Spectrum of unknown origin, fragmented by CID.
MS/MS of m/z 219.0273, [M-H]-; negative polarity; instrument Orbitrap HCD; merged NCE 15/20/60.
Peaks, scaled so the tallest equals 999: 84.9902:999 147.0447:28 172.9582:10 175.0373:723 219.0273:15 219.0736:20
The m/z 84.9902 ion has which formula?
CF3O-
Which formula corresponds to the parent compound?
C9H7F3O3
Index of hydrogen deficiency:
5
Top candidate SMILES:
O=C(O)Cc1ccc(OC(F)(F)F)cc1
